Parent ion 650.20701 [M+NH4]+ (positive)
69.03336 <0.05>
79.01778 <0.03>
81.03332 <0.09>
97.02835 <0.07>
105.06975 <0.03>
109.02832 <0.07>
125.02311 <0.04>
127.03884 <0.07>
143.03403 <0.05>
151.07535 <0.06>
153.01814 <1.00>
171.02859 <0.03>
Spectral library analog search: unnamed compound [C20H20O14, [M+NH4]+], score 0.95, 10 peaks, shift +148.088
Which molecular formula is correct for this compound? C30H32O15
Biosynthetic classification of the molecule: Terpenoids / Monoterpenoids / Pinane monoterpenoids
Groups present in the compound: ester; phenol; alcohol; glycoside; benzene ring
Putative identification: galloylpaeoniflorin
Annotation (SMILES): CC12CC3(O)OC(O1)C1(COC(=O)c4ccccc4)C3CC21OC1OC(COC(=O)c2cc(O)c(O)c(O)c2)C(O)C(O)C1O
Known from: Paeonia lactiflora, Paeonia suffruticosa, Paeonia veitchii, Paeonia tenuifolia, among others
Instrument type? Orbitrap ID-X
Collision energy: NCE 60
